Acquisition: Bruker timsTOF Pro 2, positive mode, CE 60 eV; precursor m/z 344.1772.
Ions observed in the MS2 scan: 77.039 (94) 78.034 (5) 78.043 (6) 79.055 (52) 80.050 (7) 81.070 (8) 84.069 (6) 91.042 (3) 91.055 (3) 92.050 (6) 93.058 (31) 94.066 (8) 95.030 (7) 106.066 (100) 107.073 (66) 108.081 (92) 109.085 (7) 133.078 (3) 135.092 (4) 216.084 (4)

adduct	[M+H]+
neutral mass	343.1696
formula	C19H22FN3O2
smiles	Cc1cncc(CN2CCN(C(=O)COc3ccc(F)cc3)CC2)c1
